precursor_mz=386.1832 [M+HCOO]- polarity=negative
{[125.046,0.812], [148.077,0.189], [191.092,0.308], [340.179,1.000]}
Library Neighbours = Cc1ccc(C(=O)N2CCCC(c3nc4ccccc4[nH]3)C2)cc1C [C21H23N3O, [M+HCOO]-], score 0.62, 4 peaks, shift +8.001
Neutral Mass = 341.1852
Candidate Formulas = C18H23N5O2 (-0.5 ppm), C18H31NOS2 (+0.9 ppm), C13H26F3N5S (-3.2 ppm), C17H27NO6 (+3.4 ppm); 29 CHNOPSFCl formulas within 10 ppm
Formula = C18H23N5O2
Fragments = 340.179 C18H22N5O2-, 191.092 C9H11N4O-, 125.046 C4H5N4O-
Smiles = C(C)c1ccccc1C(=O)N1CCC(n2cnc(C(N)=O)c2N)CC1
Instrument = Bruker timsTOF Pro 2
Collision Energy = 20 eV
Ccs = 197.4
